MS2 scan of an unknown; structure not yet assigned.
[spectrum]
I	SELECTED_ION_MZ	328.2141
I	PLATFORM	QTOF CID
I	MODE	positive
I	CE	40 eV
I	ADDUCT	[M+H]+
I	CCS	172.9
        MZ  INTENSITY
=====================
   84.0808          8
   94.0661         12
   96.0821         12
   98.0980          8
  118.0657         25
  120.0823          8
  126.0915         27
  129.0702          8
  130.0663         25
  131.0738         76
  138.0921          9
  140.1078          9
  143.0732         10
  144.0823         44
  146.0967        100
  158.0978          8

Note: [M+H]+ assumed; M = 328.2141 - 1.0073 = 327.2068 Da.
For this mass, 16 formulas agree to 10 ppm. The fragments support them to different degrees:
C15H26FN5O2 -0.7 ppm, 78%
C16H30N3O2P -2.3 ppm, 78%
C18H25N5O +2.8 ppm, 100%
C15H29N5OS -7.5 ppm, 76%
Fragment-based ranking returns C18H25N5O; error = +2.8 ppm, RDBE = 9.
Top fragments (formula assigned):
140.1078 C8H14NO+, loss of C10H12N4
138.0921 C8H12NO+, loss of C10H14N4
126.0915 C7H12NO+, loss of C11H14N4
120.0823 C8H10N+, loss of C10H16N4O
98.0980 C6H12N+, loss of C12H14N4O
96.0821 C6H10N+, loss of C12H16N4O
94.0661 C6H8N+, loss of C12H18N4O
84.0808 C5H10N+, loss of C13H16N4O
Bond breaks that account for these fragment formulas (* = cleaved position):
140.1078 *CC1CN(C2CC2)CCO1
138.0921 *CC1CN(C2CC2)CCO1
126.0915 *C1CN(C2CC2)CCO1
98.0980 *CCN(C*)C1CC1
Answer: C18H25N5O, Cc1ccccc1-n1cc(CNCC2CN(C3CC3)CCO2)nn1
